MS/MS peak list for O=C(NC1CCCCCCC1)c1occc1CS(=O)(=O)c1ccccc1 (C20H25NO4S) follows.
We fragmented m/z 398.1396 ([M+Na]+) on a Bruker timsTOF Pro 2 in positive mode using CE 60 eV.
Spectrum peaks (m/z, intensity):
68.050 67
69.070 199
95.013 33
96.044 246
96.048 81
109.027 140
119.085 62
123.995 28
124.040 999
126.091 75
158.060 64
174.054 52
174.093 49
186.045 55
188.066 47
229.139 47
Collision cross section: 201.6
